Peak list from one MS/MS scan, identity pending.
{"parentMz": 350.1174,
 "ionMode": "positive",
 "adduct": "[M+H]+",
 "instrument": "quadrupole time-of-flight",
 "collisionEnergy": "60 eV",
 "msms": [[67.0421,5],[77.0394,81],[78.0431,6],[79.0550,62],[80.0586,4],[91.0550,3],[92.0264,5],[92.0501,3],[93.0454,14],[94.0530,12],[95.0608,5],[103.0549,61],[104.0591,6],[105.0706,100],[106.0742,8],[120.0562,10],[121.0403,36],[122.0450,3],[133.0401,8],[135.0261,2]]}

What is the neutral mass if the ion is [M+H]+? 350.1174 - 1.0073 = 349.1101 Da.
How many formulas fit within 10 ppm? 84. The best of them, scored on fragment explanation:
C14H13F2N7O2 +0.7 ppm, 99%
C15H17FN5O2P -0.8 ppm, 99%
C16H19N3O4S +1.4 ppm, 99%
C13H20FN3O5S -1.9 ppm, 99%
C11H14F3N7O3 -2.6 ppm, 99%
Both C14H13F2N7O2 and C16H19N3O4S rationalize the MS/MS pattern to the same extent, and the correct formula is C16H19N3O4S (+1.4 ppm, RDBE 9).
Given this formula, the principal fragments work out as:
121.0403 C6H5N2O+, loss of C10H15NO3S
105.0706 C8H9+, loss of C8H11N3O4S
103.0549 C8H7+, loss of C8H13N3O4S
79.0550 C6H7+, loss of C10H13N3O4S
77.0394 C6H5+, loss of C10H15N3O4S; phenyl
Fragment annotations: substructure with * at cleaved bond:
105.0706 *c1ccccc1CC
103.0549 *c1ccccc1CC
79.0550 *c1ccccc1*
77.0394 *c1ccccc1*
The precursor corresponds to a C16H19N3O4S species with structure CCc1ccccc1S(=O)(=O)N1CC(c2cc(C(=O)OC)[nH]n2)C1.
